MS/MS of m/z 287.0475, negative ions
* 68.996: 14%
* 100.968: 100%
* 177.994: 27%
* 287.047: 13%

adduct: [M-H]-
neutral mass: 288.0544
formula: C12H11F3N2OS
fragments: 177.994 C6H3F3NS-, 100.968 CF3S-, 68.996 CF3-
rdbe: 7
smiles: c1(SC(F)(F)F)ncccc1C(=O)NC1CC=CC1
instrument: Bruker timsTOF Pro 2
collision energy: stepped 20/40/60 eV
ccs: 170.8
